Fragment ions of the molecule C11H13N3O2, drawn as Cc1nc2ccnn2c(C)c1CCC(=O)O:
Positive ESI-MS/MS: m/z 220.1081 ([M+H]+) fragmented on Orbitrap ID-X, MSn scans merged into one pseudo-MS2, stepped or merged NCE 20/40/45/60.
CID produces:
strong (>30%): 220.1080 [C11H14N3O2+] 160.0868 [C9H10N3+] 161.0947 [C9H11N3+]
medium (5-30%): 53.0385 147.0790 [C8H9N3+] 94.0650 202.0974 [C11H12N3O+] 93.0572 42.0338 134.0837 65.0385 148.0868 [C8H10N3+]
weak (<5%): 119.0603 80.0493 133.0759 178.0975 [C9H12N3O+] 67.0541 67.0289 146.0712 [C8H8N3+] 92.0493
